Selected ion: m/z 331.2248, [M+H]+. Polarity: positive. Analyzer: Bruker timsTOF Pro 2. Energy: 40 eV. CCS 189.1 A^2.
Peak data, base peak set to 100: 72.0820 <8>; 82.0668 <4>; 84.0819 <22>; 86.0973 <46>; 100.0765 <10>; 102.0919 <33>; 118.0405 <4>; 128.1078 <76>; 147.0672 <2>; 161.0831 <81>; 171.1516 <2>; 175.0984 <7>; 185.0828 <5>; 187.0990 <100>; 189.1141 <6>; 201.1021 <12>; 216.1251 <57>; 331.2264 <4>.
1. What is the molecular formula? C17H26N6O
2. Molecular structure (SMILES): CCN1CCOC(CN2CCN(c3nc(C)cc(C#N)n3)CC2)C1
3. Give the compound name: 2-{4-[(4-ethylmorpholin-2-yl)methyl]piperazin-1-yl}-6-methylpyrimidine-4-carbonitrile
